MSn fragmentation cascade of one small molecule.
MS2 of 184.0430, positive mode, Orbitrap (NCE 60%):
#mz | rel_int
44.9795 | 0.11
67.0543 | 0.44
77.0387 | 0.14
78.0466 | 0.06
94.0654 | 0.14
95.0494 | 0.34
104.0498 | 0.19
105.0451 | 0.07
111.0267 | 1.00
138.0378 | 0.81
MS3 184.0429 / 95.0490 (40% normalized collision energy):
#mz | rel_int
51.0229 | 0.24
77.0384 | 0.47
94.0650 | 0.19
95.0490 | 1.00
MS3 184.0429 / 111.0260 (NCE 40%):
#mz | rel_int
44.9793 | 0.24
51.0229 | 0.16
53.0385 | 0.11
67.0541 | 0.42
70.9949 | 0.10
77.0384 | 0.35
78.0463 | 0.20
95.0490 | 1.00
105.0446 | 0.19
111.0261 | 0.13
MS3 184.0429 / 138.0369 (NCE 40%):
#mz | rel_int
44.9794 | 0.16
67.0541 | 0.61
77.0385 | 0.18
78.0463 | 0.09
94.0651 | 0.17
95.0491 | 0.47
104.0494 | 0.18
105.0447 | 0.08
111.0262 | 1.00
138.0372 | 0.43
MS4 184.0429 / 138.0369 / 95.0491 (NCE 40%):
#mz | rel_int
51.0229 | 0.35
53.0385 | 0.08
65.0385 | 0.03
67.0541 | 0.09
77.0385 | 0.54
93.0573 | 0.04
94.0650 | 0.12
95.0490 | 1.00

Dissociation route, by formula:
C8H10NO2S+, minus C2H3NO2 gives C6H7S+
C8H10NO2S+, minus CH2O2 gives C7H8NS+
adduct	[M+H]+
formula	C8H9NO2S
smiles	O=C(O)C1CCCc2scnc21
